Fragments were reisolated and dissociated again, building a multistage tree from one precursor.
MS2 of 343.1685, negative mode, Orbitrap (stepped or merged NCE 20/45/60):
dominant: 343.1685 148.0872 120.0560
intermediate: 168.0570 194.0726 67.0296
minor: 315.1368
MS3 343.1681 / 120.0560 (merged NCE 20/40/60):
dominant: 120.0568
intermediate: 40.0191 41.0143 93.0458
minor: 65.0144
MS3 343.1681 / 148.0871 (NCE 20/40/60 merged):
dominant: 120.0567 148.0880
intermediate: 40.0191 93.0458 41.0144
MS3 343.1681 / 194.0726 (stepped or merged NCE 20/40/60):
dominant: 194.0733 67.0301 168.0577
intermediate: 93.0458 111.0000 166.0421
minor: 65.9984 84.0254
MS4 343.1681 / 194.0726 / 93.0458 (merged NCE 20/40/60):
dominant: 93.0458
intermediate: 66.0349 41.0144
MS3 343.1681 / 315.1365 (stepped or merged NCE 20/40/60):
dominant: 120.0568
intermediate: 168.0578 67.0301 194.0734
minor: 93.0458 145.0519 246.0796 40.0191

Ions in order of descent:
C17H20FN6O-, minus C11H14FN3O gives C6H6N3-
C17H20FN6O-, minus C9H10FN3O gives C8H10N3-
C17H20FN6O-, minus C2H4 gives C15H16FN6O-
Ion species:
[M-H]-
From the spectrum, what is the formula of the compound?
C17H21FN6O
Proposed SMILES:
Cc1nc(N2CCN(c3cc(C4CCC4)ncn3)CC2)[nH]c(=O)c1F
